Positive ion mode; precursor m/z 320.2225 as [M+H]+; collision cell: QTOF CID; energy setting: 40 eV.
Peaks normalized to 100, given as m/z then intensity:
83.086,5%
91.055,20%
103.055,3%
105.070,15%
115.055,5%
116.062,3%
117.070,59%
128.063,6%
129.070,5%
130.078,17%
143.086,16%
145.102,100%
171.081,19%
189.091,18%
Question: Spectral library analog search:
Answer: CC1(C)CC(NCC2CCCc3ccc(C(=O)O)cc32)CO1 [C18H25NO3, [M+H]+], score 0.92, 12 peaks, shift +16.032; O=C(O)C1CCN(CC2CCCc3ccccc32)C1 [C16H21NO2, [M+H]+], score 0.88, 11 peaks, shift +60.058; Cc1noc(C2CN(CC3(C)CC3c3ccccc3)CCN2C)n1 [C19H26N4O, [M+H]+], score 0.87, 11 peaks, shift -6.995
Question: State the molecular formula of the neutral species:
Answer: C19H29NO3
Question: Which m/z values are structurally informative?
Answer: 91.055 = benzyl/tropylium
Question: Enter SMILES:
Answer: COCC(CC(C)C)NCC1CCCc2ccc(C(=O)O)cc21
